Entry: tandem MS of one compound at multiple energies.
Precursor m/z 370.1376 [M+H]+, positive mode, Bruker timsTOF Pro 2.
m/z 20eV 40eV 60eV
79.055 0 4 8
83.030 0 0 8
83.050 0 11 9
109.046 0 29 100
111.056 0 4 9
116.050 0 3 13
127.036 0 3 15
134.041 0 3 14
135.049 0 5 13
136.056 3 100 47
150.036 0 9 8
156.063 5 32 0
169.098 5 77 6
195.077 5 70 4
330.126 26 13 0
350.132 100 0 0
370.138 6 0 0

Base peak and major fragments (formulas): 350.132 C17H18F2N3O3+, 330.126 C17H17FN3O3+, 195.077 C9H11N2O3+, 169.098 C8H13N2O2+, 83.050 C5H7O+. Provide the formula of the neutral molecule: C17H18F3N3O3. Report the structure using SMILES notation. O=C(NCC(F)(F)c1cccc(F)c1)Nc1cc(C2CCOCC2)on1.
